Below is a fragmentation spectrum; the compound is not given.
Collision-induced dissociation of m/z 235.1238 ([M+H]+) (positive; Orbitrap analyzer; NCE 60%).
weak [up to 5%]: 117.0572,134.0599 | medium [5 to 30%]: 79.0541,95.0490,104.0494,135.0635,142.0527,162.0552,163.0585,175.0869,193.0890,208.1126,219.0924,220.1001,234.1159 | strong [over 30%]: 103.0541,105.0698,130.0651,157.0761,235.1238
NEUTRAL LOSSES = CH3 (a methyl radical) to 220.1001; C6H6 (benzene) to 157.0761
FORMULA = C16H14N2
CLASS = Organoheterocyclic compounds > Diazanaphthalenes > Benzodiazines
GROUPS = benzene ring
NAME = 6,7-Dimethyl-2-phenylquinoxaline
SMILES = Cc1cc2ncc(-c3ccccc3)nc2cc1C
